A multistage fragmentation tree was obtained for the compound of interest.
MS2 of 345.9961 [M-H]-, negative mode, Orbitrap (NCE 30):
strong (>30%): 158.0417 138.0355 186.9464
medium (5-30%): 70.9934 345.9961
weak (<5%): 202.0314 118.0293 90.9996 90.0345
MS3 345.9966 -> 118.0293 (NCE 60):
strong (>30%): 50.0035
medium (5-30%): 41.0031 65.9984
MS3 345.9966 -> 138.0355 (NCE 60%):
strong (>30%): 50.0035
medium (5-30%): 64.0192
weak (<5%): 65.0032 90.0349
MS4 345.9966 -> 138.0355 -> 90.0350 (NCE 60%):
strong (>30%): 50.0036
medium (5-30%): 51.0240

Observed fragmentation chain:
C13H8Cl2F2N3O2- -(C6H4Cl2F2N2O)-> C7H4NO-
formula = C13H9Cl2F2N3O2
smiles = O=C(Nc1ncc(Cl)cc1Cl)c1oc(C2CC2)nc1C(F)F
